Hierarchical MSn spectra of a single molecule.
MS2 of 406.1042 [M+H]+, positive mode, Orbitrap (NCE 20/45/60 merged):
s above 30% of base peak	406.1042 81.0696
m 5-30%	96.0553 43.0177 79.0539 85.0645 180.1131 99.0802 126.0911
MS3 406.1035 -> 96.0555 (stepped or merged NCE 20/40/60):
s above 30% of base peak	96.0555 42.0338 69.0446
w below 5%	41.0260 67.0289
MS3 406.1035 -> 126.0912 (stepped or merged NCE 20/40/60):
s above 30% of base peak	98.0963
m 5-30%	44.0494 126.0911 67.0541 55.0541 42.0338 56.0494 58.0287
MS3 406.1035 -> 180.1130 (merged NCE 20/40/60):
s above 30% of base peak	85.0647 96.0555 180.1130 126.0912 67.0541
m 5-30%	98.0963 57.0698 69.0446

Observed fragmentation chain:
C16H19F3N3O4S+ -(C12H13F3O4S)-> C4H6N3+
C16H19F3N3O4S+ -(C7H5F3O3S)-> C9H14N3O+
Formula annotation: C16H18F3N3O4S. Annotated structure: O=S(=O)(Nc1cnn(CC2CCCCO2)c1)c1ccc(OC(F)(F)F)cc1.
